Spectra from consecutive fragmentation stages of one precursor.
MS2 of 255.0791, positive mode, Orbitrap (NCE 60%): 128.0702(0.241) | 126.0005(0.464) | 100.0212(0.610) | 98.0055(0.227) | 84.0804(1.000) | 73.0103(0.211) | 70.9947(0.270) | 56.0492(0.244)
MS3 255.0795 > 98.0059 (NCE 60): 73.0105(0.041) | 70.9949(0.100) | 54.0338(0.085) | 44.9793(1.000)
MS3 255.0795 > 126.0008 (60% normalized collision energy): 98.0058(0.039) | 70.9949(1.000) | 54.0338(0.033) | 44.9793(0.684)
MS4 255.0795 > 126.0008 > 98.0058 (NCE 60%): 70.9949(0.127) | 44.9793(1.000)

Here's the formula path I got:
C11H15N2O3S+ -(C7H11NO3)-> C4H4NS+
C11H15N2O3S+ -(C6H11NO2)-> C5H4NOS+ -(CO)-> C4H4NS+
1. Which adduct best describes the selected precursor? [M+H]+
2. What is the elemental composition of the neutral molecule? C11H14N2O3S
3. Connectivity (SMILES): C1(C(=O)O)CCCCN1C(=O)c1scnc1C
